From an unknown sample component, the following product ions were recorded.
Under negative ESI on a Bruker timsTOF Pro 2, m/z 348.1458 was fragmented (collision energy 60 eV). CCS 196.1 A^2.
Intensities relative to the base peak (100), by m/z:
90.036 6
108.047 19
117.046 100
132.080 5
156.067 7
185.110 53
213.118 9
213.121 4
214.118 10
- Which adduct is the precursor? [M-H]-
- How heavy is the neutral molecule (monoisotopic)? 349.1539
- Deduce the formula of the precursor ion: C19H18N5O2-
- m/z 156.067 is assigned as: C10H8N2-
- The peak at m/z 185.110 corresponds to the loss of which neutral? C7H5N3O2
- Top-ranked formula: C19H19N5O2
- Can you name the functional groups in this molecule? amide; benzene ring; pyridine
- Which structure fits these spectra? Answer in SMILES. Cc1ccc(C(=O)Nc2ccc(-c3nnc4n3CCCC4)cc2)c(=O)[nH]1
